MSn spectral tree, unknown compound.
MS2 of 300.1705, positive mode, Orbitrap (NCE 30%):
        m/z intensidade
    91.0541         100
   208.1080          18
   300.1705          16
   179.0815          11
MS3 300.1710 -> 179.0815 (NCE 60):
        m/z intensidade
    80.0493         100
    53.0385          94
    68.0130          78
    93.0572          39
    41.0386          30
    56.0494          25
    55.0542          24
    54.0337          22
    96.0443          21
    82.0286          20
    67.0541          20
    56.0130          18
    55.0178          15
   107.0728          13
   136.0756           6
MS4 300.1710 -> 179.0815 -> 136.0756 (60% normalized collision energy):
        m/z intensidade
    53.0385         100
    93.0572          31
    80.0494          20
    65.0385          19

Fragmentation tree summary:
C17H22N3O2+ -(C8H11N)-> C9H11N2O2+ -(CHNO)-> C8H10NO+
ADDUCT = [M+H]+
FORMULA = C17H21N3O2
SMILES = Cn1c(=O)cc(N2CCCCC2)n(Cc2ccccc2)c1=O
